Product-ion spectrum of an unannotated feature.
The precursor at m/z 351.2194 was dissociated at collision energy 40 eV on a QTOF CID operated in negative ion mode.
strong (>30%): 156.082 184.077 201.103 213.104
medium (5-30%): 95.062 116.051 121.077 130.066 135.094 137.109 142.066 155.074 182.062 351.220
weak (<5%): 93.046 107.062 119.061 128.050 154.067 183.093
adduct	[M-H]-
formula	C21H28N4O
name	4-(1H-indol-3-yl)-N-[3-methyl-2-(1-methyl-1H-pyrazol-5-yl)butyl]butanamide
smiles	CC(C)C(CNC(=O)CCCc1c[nH]c2ccccc12)c1ccnn1C
